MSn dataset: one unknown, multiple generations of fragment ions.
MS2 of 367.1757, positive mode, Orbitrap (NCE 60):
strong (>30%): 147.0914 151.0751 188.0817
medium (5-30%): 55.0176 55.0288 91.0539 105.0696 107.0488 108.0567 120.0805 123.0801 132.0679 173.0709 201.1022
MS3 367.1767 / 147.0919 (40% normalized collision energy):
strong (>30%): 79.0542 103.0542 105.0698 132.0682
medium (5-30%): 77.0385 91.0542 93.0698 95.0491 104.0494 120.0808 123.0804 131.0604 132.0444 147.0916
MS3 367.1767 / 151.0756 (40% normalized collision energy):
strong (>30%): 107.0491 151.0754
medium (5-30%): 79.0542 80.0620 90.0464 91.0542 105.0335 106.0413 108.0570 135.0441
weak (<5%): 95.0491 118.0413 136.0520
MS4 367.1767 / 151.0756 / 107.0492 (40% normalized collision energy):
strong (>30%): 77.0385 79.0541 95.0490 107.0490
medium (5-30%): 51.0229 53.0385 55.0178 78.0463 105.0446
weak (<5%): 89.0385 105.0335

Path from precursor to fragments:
C20H23N4O3+, minus C11H12N4O gives C9H11O2+, minus C2H4O gives C7H7O+
1. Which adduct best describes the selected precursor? [M+H]+
2. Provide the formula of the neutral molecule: C20H22N4O3
3. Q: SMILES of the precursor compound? COc1ccc(Cc2n[nH]c(Nc3cc(C)cc(C)c3)nc2=O)cc1OC
